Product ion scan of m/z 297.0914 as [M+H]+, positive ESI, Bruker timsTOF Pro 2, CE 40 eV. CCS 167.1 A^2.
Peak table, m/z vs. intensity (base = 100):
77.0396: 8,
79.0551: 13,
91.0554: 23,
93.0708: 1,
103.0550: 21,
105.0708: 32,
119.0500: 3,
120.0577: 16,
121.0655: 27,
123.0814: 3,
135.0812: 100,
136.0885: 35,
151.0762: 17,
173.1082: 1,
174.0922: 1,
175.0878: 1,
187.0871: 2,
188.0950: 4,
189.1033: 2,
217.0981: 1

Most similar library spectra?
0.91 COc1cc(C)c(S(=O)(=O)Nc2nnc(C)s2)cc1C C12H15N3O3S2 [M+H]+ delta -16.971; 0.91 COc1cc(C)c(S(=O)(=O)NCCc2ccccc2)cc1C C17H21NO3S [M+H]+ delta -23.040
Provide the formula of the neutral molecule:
C13H16N2O4S
Ion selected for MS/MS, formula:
C13H17N2O4S+
Assign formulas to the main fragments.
136.0885 C9H12O+; 135.0812 C9H11O+; 121.0655 C8H9O+; 120.0577 C8H8O+; 105.0708 C8H9+; 103.0550 C8H7+; 91.0554 C7H7+; 77.0396 C6H5+
Marker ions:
77.0396 = phenyl
Proposed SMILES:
COc1cc(C)c(S(=O)(=O)Nc2nocc2C)cc1C
